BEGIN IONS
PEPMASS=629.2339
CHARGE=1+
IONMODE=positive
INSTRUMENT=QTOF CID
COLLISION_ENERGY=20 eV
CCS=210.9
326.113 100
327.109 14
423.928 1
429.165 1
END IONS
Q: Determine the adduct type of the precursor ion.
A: [2M+Na]+
Q: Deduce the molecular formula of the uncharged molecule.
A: C15H17N3O4
